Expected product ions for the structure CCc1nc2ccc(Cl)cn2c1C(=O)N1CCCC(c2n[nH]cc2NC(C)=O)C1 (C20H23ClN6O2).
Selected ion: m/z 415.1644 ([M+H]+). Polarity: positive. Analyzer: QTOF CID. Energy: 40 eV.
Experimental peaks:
111.9954:2 133.0767:2 150.1030:5 176.0824:16 179.0375:7 181.0531:16 192.1136:3 193.1090:53 207.0325:100 235.1198:3
